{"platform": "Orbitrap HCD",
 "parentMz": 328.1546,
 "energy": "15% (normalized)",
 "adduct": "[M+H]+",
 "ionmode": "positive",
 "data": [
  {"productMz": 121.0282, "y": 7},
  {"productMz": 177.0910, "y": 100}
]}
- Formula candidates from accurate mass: C19H21NO4 (+0.8 ppm), C12H21N7O2S (-1.3 ppm), C11H25N3O6S (+2.8 ppm), C14H22ClN5O2 (+3.4 ppm), C14H30ClNOS2 (+4.9 ppm); 19 CHNOPSFCl formulas within 5 ppm
- Which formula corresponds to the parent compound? C19H21NO4
- Give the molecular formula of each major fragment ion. 177.0910 C11H13O2+, 121.0282 C7H5O2+
- SMILES: c1cccc(C(=O)OC)c1NC(=O)c1ccc(OCC(C)C)cc1
